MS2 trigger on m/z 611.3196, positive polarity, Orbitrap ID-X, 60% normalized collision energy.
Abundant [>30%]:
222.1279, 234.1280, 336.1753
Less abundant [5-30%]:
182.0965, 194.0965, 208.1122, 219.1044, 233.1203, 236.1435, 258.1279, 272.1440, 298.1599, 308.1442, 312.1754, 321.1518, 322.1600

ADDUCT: [M]+
FORMULA: C42H44ClN2+
SMILES: CCN1C(=CC=C2CCCC(C=CC3=[N+](CC)c4ccc5ccccc5c4C3(C)C)=C2Cl)C(C)(C)c2c1ccc1ccccc21
